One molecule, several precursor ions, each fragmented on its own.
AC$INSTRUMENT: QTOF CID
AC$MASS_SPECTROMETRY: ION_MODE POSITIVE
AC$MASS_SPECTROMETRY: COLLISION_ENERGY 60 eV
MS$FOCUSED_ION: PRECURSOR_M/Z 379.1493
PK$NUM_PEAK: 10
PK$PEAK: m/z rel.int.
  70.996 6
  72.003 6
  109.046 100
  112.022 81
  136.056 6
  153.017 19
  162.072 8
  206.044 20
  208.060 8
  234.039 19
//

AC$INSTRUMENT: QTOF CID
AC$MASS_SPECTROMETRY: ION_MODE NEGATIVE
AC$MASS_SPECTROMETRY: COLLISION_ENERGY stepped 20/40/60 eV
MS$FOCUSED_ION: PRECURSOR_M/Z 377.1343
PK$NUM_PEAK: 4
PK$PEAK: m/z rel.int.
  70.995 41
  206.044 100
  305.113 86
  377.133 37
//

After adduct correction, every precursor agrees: 378.1420 from 379.1493 as [M+H]+, 378.1416 from 377.1343 as [M-H]-.
- what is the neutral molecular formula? C19H23FN2O3S
- Determine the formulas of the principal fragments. from the [M-H]- precursor, 305.113 C16H18FN2OS-; 206.044 C11H9FNS-
- Structure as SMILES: Cc1nc(Cc2ccc(F)cc2)sc1C(=O)N(CCC(=O)O)CC(C)C
- Identified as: 3-(1-{2-[(4-fluorophenyl)methyl]-4-methyl-1,3-thiazol-5-yl}-N-(2-methylpropyl)formamido)propanoic acid
